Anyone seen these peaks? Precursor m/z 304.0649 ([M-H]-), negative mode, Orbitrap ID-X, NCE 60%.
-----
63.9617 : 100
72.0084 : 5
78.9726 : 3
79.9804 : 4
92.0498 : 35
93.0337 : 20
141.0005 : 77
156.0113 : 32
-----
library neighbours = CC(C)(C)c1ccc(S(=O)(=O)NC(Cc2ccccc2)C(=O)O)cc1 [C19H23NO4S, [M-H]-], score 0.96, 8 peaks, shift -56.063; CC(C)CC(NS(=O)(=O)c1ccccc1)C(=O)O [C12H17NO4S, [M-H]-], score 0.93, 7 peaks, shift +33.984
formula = C15H15NO4S
precursor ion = C15H14NO4S-
groups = carboxylic acid; sulfonamide; benzene ring
smiles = O=C(O)C(Cc1ccccc1)NS(=O)(=O)c1ccccc1
